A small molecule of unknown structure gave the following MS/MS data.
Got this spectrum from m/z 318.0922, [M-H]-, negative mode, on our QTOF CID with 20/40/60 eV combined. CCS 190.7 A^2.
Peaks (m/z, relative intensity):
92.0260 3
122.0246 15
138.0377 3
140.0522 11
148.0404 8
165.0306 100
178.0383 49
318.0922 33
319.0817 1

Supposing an [M-H]- ion, M works out to 318.0922 + 1.0073 = 319.0995 Da.
Considering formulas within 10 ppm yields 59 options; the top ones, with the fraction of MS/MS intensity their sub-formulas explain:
C15H17N3O3S +1.3 ppm, 99%
C12H18FN3O4S -2.3 ppm, 99%
C14H19ClFNO4 +2.5 ppm, 99%
C10H12F3N7O2 -3.1 ppm, 99%
C12H15F2N3O5 +4.7 ppm, 99%
C10H12F3N7O2 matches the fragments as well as C15H17N3O3S; still, the formula is C15H17N3O3S (+1.3 ppm, RDBE 9).
Fragment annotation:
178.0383 C8H6N2O3-, loss of C7H10NS
165.0306 C7H5N2O3-, loss of C8H11NS
148.0404 C8H6NO2-, loss of C7H10N2OS
138.0377 C7H8NS-, loss of C8H8N2O3
122.0246 C6H4NO2-, loss of C9H12N2OS
Interpreted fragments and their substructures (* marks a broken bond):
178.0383 *CNC(=O)c1ccc([N+](=O)[O-])cc1
165.0306 *NC(=O)c1ccc([N+](=O)[O-])cc1
138.0377 *Cc1nc(CC)c(C)s1
122.0246 *c1ccc([N+](=O)[O-])cc1
The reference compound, O=C(NCCc1nc(CC)c(C)s1)c1ccc([N+](=O)[O-])cc1, has the formula C15H17N3O3S.
